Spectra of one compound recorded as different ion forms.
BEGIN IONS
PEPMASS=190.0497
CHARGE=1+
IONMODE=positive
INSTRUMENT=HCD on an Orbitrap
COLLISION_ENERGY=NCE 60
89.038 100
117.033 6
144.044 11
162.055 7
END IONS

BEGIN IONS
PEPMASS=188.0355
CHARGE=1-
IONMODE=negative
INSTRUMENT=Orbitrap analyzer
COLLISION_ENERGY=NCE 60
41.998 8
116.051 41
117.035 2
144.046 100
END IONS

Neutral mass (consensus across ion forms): 189.0424 from 190.0497 as [M+H]+, 189.0428 from 188.0355 as [M-H]-
formula: C10H7NO3
fragments: from the [M-H]- precursor, 144.046 C9H6NO-; 116.051 C8H6N-; 41.998 CNO-
smiles: O=C(O)c1cc2ccccc2c(=O)[nH]1
